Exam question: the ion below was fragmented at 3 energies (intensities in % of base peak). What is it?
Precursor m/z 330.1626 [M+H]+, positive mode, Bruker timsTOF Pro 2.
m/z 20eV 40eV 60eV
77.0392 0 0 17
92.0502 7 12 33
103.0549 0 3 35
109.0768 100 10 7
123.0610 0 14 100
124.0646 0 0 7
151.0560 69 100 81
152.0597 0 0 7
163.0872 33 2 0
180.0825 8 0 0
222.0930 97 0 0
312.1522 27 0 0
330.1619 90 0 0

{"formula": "C18H20FN3O2", "smiles": "Cc1cc(C(=O)NCCC(=O)NCc2ccccn2)cc(C)c1F"}
